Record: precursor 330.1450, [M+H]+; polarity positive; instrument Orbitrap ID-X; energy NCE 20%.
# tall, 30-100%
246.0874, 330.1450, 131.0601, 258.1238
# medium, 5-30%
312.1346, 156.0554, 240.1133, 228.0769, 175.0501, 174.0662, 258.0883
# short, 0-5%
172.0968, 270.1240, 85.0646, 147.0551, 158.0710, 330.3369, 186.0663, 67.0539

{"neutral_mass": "329.1376", "fragments": "312.1346 C17H18N3O3+; 258.1238 C14H16N3O2+; 246.0874 C12H12N3O3+; 156.0554 C9H6N3+; 131.0601 C8H7N2+", "formula": "C17H19N3O4", "rdbe": "10", "groups": "carboxylic acid, amide, pyridine", "smiles": "O=C(O)CCN(C(=O)c1nccc2cccnc12)C1CCOCC1"}
